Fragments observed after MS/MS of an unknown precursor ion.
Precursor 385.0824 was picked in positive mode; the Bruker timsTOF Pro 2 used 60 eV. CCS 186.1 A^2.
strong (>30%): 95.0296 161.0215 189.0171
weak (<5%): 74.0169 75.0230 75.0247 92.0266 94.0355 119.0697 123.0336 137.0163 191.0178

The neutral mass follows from [M+H]+ as 385.0824 - 1.0073 = 384.0751 Da.
Accurate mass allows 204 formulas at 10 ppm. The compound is C17H15F3N2O3S (-1.1 ppm, 10 rings plus double bonds).
The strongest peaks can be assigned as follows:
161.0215 C7H4F3O+, loss of C10H12N2O2S
75.0230 C6H3+, loss of C11H13F3N2O3S
Pieces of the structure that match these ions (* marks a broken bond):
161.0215 *c1ccc(OC(F)(F)F)cc1
75.0230 *c1ccc(*)cc1
This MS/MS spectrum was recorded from NC(=O)c1c(NC(=O)c2ccc(OC(F)(F)F)cc2)sc2c1CCCC2, which has the formula C17H15F3N2O3S.
